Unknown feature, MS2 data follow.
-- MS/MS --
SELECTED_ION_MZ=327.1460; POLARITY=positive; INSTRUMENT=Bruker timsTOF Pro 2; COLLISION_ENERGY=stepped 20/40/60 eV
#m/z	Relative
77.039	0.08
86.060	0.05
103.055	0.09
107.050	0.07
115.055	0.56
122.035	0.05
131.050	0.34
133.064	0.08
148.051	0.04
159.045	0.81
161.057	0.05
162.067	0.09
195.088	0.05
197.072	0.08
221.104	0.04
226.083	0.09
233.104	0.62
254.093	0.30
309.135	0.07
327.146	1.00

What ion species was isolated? [M+H]+. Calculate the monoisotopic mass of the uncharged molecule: 326.1379. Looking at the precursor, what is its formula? C17H19N4O3+. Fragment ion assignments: 254.093 C14H12N3O2+; 233.104 C11H13N4O2+; 162.067 C8H8N3O+; 159.045 C10H7O2+; 133.064 C9H9O+; 131.050 C9H7O+; 115.055 C9H7+; 103.055 C8H7+. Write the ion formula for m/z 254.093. C14H12N3O2+. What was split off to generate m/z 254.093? C3H7NO. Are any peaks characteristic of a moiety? 77.039 = phenyl. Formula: C17H18N4O3. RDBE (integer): 11. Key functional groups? amide; benzene ring; pyrazole. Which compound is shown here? N-{1-[(dimethylcarbamoyl)methyl]-1H-pyrazol-4-yl}-2H-chromene-3-carboxamide. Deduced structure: CN(C)C(=O)Cn1cc(NC(=O)C2=Cc3ccccc3OC2)cn1.
